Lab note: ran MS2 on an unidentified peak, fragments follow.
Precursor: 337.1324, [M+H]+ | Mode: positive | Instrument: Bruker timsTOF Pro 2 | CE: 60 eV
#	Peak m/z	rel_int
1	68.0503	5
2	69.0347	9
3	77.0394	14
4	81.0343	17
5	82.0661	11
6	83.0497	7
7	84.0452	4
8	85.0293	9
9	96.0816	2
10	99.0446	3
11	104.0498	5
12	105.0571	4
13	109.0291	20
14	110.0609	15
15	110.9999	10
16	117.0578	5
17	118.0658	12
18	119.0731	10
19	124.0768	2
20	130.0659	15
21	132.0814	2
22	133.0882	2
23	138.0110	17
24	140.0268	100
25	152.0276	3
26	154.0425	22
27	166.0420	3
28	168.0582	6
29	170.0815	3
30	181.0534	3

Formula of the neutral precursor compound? C17H21ClN2O3. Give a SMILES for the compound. O=C1CC(CC(=O)N2CCCN(c3ccccc3Cl)CC2)CO1.
